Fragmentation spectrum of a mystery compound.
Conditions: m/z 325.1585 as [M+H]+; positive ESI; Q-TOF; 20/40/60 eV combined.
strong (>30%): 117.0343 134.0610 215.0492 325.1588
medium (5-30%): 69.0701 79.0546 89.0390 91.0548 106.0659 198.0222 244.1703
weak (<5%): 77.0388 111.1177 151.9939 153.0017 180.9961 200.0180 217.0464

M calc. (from [M+H]+): 325.1585 - 1.0073 = 324.1512 Da
formula_candidates=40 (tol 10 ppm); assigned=C16H24N2O3S; error=+1.4 ppm; rdbe=6
Working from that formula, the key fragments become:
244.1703 C16H22NO+, loss of H3NO2S
198.0222 C8H8NO3S+, loss of C8H17N
134.0610 C8H8NO+, loss of C8H17NO2S
117.0343 C8H5O+, loss of C8H20N2O2S
106.0659 C7H8N+, loss of C9H17NO3S
89.0390 C7H5+, loss of C9H20N2O3S
69.0701 C5H9+, loss of C11H16N2O3S
Product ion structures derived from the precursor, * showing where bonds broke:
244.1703 *c1ccc(C)cc1C(=O)NC1CCC(C)(C)CC1
198.0222 *C(=O)c1cc(C)ccc1S(N)(=O)=O
134.0610 *NC(=O)c1cc(C)ccc1*
117.0343 *C(=O)c1cc(C)ccc1*
Result: N-(4,4-dimethylcyclohexyl)-5-methyl-2-sulfamoylbenzamide | C16H24N2O3S | c1(S(N)(=O)=O)ccc(C)cc1C(=O)NC1CCC(C)(C)CC1
